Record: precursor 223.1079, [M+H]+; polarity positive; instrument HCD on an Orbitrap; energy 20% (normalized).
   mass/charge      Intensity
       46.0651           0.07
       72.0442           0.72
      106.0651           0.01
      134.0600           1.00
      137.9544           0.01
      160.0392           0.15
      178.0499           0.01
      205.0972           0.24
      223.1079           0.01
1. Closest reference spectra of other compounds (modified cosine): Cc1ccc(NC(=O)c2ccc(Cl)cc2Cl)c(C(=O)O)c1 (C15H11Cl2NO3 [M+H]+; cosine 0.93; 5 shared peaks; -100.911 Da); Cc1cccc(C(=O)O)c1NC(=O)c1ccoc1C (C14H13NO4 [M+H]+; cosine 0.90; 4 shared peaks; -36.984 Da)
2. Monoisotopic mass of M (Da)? 222.1004
3. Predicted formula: C11H14N2O3
4. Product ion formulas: 205.0972 C11H13N2O2+, 134.0600 C8H8NO+, 72.0442 C3H6NO+
5. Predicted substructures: carboxylic acid; urea; benzene ring
6. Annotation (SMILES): Cc1ccc(NC(=O)N(C)C)c(C(=O)O)c1
7. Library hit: 2-[(dimethylcarbamoyl)amino]-5-methylbenzoic acid
